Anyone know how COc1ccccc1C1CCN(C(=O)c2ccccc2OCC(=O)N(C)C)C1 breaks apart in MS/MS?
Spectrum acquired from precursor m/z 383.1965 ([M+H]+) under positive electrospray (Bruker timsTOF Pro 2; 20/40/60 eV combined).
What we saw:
mz  intensity  Annotation
383.197  100  C22H27N2O4+
206.082  58  C11H12NO3+
178.087  27  C10H12NO2+
86.060  20  C4H8NO+
338.139  20  C20H20NO4+
135.044  17  C8H7O2+
310.144  17  C19H20NO3+
190.123  10  C12H16NO+
161.097  7  C11H13O+
365.186  5  C22H25N2O3+
121.065  4  C8H9O+
178.123  3  C11H16NO+
